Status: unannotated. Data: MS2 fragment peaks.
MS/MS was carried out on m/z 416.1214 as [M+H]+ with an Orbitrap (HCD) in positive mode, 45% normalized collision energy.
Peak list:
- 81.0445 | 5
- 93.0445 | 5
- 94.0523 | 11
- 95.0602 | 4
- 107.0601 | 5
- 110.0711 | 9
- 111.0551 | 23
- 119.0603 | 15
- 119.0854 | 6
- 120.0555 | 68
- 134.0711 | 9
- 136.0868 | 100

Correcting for [M+H]+, the parent compound comes out at 416.1214 - 1.0073 = 415.1141 Da.
96 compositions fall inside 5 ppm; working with C21H16F3N3O3 (-0.6 ppm; RDBE 14).
Major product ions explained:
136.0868 C7H10N3+, loss of C14H7F3O3
120.0555 C6H6N3+, loss of C15H11F3O3
119.0603 C7H7N2+, loss of C14H10F3NO3
110.0711 C5H8N3+, loss of C16H9F3O3
94.0523 C5H6N2+, loss of C16H11F3NO3
For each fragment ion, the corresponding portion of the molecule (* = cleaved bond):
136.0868 *CCN(*)Cc1ncccn1
120.0555 *CN(*)Cc1ncccn1
110.0711 *N(*)Cc1ncccn1
94.0523 *Cc1ncccn1
We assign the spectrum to Eleclazine, formula C21H16F3N3O3, SMILES O=C1c2cc(-c3ccc(OC(F)(F)F)cc3)ccc2OCCN1Cc1ncccn1.
